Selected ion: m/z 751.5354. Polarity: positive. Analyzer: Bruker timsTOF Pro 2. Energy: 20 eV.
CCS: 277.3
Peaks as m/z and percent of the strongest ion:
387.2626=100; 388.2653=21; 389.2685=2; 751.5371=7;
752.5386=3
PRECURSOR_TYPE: [2M+Na]+. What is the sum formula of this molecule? C21H36N2O3. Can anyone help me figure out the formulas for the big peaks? 387.2626 C21H36N2NaO3+.
